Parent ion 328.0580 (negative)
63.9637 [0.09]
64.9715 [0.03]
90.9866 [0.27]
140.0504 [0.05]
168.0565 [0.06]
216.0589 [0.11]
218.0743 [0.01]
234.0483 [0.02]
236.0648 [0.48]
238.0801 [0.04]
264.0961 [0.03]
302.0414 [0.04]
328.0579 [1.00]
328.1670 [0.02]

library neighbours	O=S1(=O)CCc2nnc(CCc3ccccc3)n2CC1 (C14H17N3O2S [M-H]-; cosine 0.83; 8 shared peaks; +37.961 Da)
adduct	[M-H]-
neutral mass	329.0646
formula	C13H13F2N3O3S
fragments	302.0414 C11H10F2N3O3S-; 264.0961 C13H12F2N3O-; 238.0801 C11H10F2N3O-; 236.0648 C11H8F2N3O-; 168.0565 C10H6N3-; 90.9866 C2H3O2S-; 63.9637 O2S-
name	3-[3-(difluoromethoxy)phenyl]-5H,6H,8H,9H-7lambda6-[1,2,4]triazolo[4,3-d][1,4]thiazepine-7,7-dione
smiles	O=S1(=O)CCc2nnc(-c3cccc(OC(F)F)c3)n2CC1
instrument	Bruker timsTOF Pro 2
collision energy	20/40/60 eV combined
ccs	171.4
